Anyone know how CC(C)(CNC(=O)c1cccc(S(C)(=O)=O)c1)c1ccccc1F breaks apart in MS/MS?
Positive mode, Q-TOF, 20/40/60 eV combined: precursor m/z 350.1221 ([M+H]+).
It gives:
strong (>30%): 350.1225 [C18H21FNO3S+] 200.0381 [C8H10NO3S+] 183.0120 [C8H7O3S+] 109.0458 [C7H6F+]
medium (5-30%): 254.0858 [C12H16NO3S+] 151.0927 [C10H12F+] 83.0302
Collision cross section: 181.3
